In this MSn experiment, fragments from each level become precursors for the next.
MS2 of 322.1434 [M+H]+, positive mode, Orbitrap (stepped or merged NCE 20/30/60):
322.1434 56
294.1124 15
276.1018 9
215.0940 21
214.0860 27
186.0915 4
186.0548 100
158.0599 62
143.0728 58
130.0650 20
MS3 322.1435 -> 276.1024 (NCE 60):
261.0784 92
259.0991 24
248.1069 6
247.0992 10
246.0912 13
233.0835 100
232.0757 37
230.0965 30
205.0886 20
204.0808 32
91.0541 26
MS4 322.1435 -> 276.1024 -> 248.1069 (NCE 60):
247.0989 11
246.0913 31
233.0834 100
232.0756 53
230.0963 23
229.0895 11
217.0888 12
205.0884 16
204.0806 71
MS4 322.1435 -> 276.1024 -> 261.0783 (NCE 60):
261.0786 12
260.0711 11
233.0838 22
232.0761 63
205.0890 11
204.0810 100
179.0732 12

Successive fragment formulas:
C20H20NO3+ -(C2H6O)-> C18H14NO2+ -(CO)-> C17H14NO+
C20H20NO3+ -(C2H6O)-> C18H14NO2+ -(CH3)-> C17H11NO2+
{"formula": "C20H19NO3", "smiles": "CCOC(=O)c1cc2ccccc2nc1COc1ccccc1C", "name": "ethyl 2-[(2-methylphenoxy)methyl]quinoline-3-carboxylate"}
